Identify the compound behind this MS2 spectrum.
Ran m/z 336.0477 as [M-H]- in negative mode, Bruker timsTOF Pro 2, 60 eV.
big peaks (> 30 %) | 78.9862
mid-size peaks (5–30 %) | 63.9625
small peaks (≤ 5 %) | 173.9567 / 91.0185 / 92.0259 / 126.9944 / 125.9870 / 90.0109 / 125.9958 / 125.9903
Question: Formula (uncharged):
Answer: C16H16ClNO3S
Question: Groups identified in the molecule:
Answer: amide, sulfone, benzene ring, aryl chloride
Question: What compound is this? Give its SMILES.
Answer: N(C(=O)c1ccc(Cl)c(S(C)(=O)=O)c1)c1cccc(CC)c1
